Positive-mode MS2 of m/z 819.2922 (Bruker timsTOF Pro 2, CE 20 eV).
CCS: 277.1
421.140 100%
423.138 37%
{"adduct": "[2M+Na]+", "formula": "C21H23ClN4O2"}
